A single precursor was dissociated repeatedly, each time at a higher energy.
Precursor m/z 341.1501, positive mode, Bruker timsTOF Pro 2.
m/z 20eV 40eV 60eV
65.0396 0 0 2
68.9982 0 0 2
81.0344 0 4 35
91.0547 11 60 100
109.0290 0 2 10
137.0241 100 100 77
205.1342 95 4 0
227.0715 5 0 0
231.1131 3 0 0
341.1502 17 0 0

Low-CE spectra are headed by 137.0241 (C7H5O3+); high-CE spectra are headed by 91.0547 (C7H7+).
{"adduct": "[M+H]+", "fragments": "205.1342 C12H17N2O+; 137.0241 C7H5O3+; 109.0290 C6H5O2+; 91.0547 C7H7+; 81.0344 C5H5O+", "formula": "C19H20N2O4", "smiles": "O=C(NCC1CC(=O)N(Cc2ccccc2)C1)c1ccc(O)cc1O"}
